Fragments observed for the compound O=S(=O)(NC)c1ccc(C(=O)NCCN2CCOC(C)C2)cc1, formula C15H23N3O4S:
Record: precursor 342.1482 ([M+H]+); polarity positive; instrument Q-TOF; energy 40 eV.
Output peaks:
strong (>30%): 134.0605 [C8H8NO+] 198.0223 [C8H8NO3S+] 241.0646 [C10H13N2O3S+]
medium (5-30%): 121.0286 147.0680 [C9H9NO+] 200.0203 243.0623
weak (<5%): 102.0914 [C5H12NO+] 128.1070 [C7H14NO+] 177.1027 [C10H13N2O+]
CCS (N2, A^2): 187.0
